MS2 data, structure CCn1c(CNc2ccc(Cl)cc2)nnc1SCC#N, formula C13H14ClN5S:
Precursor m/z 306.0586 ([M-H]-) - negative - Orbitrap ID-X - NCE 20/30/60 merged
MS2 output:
|mz|Relative intensity|Ion|
|---:|---:|---:|
|41.0140|73||
|57.9751|184||
|67.0296|44||
|69.0452|454||
|69.9751|98|C2NS-|
|71.9908|999|C2H2NS-|
|83.9907|60||
|111.9968|50||
|126.0109|45|C6H5ClN-|
|140.0282|86|C5H6N3S-|
|207.0436|54|C9H8ClN4-|
|238.0079|220|C9H7ClN4S-|
|278.0269|716|C11H9ClN5S-|
|279.0475|41|C12H12ClN4S-|
|306.0591|179|C13H13ClN5S-|
